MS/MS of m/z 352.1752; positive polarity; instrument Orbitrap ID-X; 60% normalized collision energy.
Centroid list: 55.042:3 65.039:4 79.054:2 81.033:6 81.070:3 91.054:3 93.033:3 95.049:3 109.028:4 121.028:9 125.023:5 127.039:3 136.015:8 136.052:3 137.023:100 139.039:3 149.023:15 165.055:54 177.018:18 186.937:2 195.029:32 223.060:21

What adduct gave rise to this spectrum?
[M+H]+
Give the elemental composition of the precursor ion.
C18H26NO6+
Interpreted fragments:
223.060 C11H11O5+; 195.029 C9H7O5+; 177.018 C9H5O4+; 165.055 C9H9O3+; 137.023 C7H5O3+
Peak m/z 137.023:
C7H5O3+
Which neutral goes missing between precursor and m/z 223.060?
C7H15NO
Predicted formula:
C18H25NO6
Annotated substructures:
carboxylic acid, amide, benzene ring
Top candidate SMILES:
CCOc1cc(C(=O)N(C)CC2CCCCO2)ccc1OCC(=O)O
